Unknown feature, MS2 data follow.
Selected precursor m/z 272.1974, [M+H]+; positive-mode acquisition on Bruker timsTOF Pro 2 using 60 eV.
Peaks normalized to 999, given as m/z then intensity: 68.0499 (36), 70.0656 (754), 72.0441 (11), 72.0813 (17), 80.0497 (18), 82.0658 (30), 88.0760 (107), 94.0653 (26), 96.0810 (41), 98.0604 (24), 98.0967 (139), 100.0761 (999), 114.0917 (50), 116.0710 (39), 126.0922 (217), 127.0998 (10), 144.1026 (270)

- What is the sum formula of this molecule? C13H25N3O3
- Substance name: N-[2-hydroxy-3-(morpholin-4-yl)propyl]-N-methylpyrrolidine-2-carboxamide
- Resolved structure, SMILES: CN(CC(O)CN1CCOCC1)C(=O)C1CCCN1
